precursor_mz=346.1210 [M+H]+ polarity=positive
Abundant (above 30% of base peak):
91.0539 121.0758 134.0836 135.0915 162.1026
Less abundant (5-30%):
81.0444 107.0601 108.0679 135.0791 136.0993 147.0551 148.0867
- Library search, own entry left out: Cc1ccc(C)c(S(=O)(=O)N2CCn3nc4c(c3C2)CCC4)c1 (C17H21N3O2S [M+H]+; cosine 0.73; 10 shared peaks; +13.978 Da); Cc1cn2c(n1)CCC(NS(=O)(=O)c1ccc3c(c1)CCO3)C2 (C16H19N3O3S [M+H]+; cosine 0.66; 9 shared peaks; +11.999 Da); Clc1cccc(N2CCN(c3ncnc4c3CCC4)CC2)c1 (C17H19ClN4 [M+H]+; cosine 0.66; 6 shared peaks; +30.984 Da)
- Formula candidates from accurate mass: C15H21FNO5P (-1.2 ppm), C17H19N3O3S (-2.9 ppm), C15H18F3N3OS (+4.2 ppm), C25H15NO (-4.8 ppm); 37 CHNOPSFCl formulas within 5 ppm
- Composition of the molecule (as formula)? C17H19N3O3S
- Product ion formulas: 162.1026 C9H12N3+, 135.0915 C8H11N2+, 134.0836 C8H10N2+
- Propose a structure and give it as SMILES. CC(=O)c1ccc(S(=O)(=O)N2CCn3nc(C4CC4)cc3C2)cc1
- MS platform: Orbitrap ID-X
- Which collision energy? NCE 60
